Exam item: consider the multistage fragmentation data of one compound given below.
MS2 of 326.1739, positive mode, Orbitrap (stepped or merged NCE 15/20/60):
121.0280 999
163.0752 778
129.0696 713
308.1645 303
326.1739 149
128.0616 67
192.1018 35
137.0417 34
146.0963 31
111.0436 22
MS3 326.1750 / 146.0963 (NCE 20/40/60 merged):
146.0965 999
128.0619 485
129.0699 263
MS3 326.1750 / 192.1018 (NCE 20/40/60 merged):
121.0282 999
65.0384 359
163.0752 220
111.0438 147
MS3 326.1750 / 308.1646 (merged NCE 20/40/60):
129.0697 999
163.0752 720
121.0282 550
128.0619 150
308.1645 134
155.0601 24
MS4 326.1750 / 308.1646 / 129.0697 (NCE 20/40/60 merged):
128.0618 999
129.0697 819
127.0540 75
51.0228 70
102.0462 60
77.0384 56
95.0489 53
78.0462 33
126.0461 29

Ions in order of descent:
C20H24NO3+, minus C10H12O3 gives C10H12N+
C20H24NO3+, minus C9H10O gives C11H14NO2+
C20H24NO3+, minus H2O gives C20H22NO2+, minus C10H13NO2 gives C10H9+
Adduct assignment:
[M+H]+
Elemental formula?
C20H23NO3
Structure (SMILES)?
CC(C)Oc1ccc(C(=O)NCC2(O)Cc3ccccc3C2)cc1
